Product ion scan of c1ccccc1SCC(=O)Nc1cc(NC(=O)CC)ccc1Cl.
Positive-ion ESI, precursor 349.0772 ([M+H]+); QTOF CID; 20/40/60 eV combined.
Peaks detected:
107.061 2 C6H7N2+
108.069 25
123.027 36 C7H7S+
143.038 39 C6H8ClN2+
155.038 2 C7H8ClN2+
199.064 100 C9H12ClN2O+
211.064 3 C10H12ClN2O+
Collision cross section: 182.1
